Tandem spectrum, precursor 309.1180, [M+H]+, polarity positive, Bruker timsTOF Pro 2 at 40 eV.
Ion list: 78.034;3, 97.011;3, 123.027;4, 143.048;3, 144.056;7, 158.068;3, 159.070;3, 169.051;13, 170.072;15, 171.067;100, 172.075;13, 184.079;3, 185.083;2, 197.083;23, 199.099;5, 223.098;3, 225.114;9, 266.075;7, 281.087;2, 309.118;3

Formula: C17H16N4S
Smiles: N#Cc1c(N2CCC(c3ccsc3)CC2)nc2ccccn12
